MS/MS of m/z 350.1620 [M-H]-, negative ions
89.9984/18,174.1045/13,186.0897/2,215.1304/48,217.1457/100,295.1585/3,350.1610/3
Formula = C19H21N5O2
Rdbe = 12
Smiles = Cc1oc(C#N)cc1C(=O)N1CC(c2nc(C3CC3)n[nH]2)C(C2CC2)C1
Instrument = Bruker timsTOF Pro 2
Collision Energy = 40 eV
Ccs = 200.2
